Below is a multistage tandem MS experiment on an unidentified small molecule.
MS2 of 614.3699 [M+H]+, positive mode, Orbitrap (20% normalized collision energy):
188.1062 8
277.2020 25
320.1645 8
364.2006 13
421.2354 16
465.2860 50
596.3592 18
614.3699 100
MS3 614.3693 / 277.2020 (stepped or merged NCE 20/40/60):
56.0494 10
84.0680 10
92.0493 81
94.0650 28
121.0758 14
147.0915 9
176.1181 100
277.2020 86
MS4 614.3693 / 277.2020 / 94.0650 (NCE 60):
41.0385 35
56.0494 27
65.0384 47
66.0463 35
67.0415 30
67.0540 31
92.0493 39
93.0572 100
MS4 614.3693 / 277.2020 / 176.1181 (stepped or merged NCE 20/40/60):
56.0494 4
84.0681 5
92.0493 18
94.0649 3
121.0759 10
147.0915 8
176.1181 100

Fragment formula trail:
C36H48N5O4+, minus C21H23NO3 gives C15H25N4O+, minus C9H17N3O gives C6H8N+
C36H48N5O4+, minus C21H23NO3 gives C15H25N4O+, minus C5H11NO gives C10H14N3+
Q: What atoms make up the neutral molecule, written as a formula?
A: C36H47N5O4
Q: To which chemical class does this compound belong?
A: Amino acids, peptides, and analogues
Q: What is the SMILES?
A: c1cccc(CC(CC(O)CN2CCN(Cc3cccnc3)CC2C(=O)NC(C)(C)C)C(=O)NC2c3ccccc3CC2O)c1
Q: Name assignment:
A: indinavir
